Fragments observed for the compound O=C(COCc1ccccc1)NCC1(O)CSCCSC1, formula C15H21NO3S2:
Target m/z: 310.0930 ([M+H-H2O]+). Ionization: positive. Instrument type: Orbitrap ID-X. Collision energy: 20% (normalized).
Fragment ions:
major (>30%): 91.0537 128.0700 145.0134 | moderate (5-30%): 70.0647 104.9822 151.0571 310.0929 | minor (<5%): 99.0257 129.0693 141.0693 235.0606
